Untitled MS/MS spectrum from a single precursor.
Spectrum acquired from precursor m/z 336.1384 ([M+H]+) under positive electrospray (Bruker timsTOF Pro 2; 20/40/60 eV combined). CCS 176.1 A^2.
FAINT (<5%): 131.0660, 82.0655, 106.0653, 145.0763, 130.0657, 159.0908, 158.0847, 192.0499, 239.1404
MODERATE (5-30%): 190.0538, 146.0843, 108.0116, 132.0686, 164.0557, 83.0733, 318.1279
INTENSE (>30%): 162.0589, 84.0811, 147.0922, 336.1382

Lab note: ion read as [M+H]+, so M = 336.1384 - 1.0073 = 335.1311 Da.
Formula: C16H21N3O3S, +2.3 ppm, RDBE 8 (one of 60 candidates at 10 ppm).
Explaining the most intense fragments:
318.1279 C16H20N3O2S+, loss of water (H2O)
190.0538 C7H12NO3S+, loss of C9H10N2
162.0589 C6H12NO2S+, loss of C10H10N2O
147.0922 C9H11N2+, loss of C7H11NO3S
146.0843 C9H10N2+, loss of C7H12NO3S
132.0686 C8H8N2+, loss of C8H14NO3S
108.0116 C2H6NO2S+, loss of C14H16N2O
84.0811 C5H10N+, loss of C11H12N2O3S; tetrahydropyridinium (piperidine type)
83.0733 C5H9N+, loss of C11H13N2O3S
Bond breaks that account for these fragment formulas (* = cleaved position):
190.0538 *C(=O)C1CCCN(S(C)(=O)=O)C1
162.0589 *C1CCCN(S(C)(=O)=O)C1
147.0922 *Nc1ccc2ccn(C)c2c1
146.0843 *Nc1ccc2ccn(C)c2c1
Note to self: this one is Cn1ccc2ccc(NC(=O)C3CCCN(S(C)(=O)=O)C3)cc21, C16H21N3O3S.
